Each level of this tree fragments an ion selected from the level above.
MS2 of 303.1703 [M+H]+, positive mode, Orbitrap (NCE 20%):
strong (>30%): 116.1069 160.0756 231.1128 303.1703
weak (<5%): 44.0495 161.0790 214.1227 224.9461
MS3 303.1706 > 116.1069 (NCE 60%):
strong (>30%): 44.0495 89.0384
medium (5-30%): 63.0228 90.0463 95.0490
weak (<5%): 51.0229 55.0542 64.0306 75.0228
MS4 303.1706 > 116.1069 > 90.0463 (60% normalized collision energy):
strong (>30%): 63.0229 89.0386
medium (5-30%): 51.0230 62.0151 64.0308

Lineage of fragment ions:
C17H23N2O3+ -(C11H9NO2)-> C6H14NO+
FORMULA	C17H22N2O3
SMILES	COc1cccc2[nH]cc(CC(=O)N3CCOCC3(C)C)c12
